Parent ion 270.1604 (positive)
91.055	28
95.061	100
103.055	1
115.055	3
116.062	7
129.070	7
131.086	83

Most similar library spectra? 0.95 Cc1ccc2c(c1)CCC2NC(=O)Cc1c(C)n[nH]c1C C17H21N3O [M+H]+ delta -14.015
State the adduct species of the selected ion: [M+H]+
Monoisotopic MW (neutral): 269.1528
Provide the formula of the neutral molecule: C16H19N3O
Count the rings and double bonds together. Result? 9
Structure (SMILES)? Cn1ccc(CNC(=O)C2CCc3ccccc3C2)n1
MS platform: Bruker timsTOF Pro 2
Which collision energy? 40 eV
CCS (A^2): 163.2
